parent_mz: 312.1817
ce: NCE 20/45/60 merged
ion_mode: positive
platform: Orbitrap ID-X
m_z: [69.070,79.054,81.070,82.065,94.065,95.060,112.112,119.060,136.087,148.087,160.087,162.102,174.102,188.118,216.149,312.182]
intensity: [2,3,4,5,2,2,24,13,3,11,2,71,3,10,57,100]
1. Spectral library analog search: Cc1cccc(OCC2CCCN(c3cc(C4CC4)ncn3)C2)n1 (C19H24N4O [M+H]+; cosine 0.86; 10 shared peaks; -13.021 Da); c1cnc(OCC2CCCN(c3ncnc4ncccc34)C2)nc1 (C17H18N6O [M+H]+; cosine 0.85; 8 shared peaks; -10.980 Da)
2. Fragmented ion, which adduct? [M+H]+
3. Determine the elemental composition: C17H21N5O
4. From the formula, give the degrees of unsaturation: 10
5. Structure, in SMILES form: c1cnc(OCC2CCCN(c3ccnc(C4CC4)n3)C2)nc1
